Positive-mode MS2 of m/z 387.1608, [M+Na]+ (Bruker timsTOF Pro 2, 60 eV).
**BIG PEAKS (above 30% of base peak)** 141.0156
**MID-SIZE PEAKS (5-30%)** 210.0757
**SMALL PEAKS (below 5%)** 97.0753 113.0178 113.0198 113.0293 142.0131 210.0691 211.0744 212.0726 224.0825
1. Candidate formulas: C18H22F2N4O2 (+1.4 ppm), C14H27F3O7 (+1.9 ppm), C10H26F2N6O4S (+3.2 ppm), C19H31Cl2FO (-5.5 ppm), C9H26ClFN8O4 (-9.3 ppm); 65 CHNOPSFCl formulas within 10 ppm
2. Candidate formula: C18H22F2N4O2
3. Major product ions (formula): 141.0156 C7H3F2O+
4. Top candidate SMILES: c1(F)ccc(F)c(C(=O)N2CCN(Cc3noc(CC(C)C)n3)CC2)c1
5. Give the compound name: 1-(2,5-difluorobenzoyl)-4-{[5-(2-methylpropyl)-1,2,4-oxadiazol-3-yl]methyl}piperazine
